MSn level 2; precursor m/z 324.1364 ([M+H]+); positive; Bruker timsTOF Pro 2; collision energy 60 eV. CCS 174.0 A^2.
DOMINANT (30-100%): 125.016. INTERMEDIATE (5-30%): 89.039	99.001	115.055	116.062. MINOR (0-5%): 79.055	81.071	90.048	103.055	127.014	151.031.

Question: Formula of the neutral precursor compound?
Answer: C17H22ClNO3
Question: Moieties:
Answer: amide; alcohol; benzene ring; aryl chloride
Question: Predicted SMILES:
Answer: O=C(NC1CCCC(c2cccc(Cl)c2)C1)C1(O)CCOC1
